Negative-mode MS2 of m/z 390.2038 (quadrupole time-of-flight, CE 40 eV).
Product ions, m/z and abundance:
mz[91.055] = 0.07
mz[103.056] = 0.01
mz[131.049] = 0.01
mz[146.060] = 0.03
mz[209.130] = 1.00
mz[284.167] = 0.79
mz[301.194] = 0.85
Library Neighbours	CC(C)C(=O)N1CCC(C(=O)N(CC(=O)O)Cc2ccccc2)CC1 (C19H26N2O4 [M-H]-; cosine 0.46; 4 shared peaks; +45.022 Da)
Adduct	[M+HCOO]-
Formula	C19H27N3O3
Fragments	301.194 C18H25N2O2-; 284.167 C18H22NO2-; 209.130 C11H17N2O2-
Smiles	NC(=O)NC(Cc1ccccc1)C(=O)NC1CCOC2(CCCC2)C1
